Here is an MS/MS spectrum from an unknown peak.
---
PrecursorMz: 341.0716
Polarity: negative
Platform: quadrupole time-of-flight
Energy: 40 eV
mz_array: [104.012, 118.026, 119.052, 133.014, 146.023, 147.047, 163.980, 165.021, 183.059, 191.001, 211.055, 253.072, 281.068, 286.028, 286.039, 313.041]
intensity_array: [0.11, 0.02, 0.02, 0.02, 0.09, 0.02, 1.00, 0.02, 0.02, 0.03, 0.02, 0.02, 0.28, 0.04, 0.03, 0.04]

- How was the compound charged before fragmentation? [M-H]-
- What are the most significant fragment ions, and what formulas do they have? 313.041 C14H9N4O3S-; 281.068 C14H9N4O3-; 146.023 C8H4NO2-
- Precursor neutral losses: C2H4 (ethylene) to 313.041
- What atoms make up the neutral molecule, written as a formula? C16H14N4O3S
- SMILES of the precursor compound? CC(C(=O)Nc1nc2n(c1C#N)CCS2)c1ccc2c(c1)OCO2
